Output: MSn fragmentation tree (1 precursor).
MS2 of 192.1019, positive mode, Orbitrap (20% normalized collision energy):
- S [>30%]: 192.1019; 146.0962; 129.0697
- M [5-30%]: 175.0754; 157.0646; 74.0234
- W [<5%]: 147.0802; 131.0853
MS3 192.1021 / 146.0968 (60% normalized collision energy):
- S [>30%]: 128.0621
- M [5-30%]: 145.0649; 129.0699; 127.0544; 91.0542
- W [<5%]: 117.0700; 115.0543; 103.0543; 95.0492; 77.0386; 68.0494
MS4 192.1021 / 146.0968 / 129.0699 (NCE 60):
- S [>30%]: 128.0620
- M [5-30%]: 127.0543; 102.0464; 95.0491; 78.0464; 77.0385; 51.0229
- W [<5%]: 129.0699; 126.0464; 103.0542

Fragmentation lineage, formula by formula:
C11H14NO2+, minus CH2O2 gives C10H12N+, minus H3N gives C10H9+
ADDUCT: [M+H]+
FORMULA: C11H13NO2
SMILES: O=C(O)C1CCC(c2ccccc2)N1
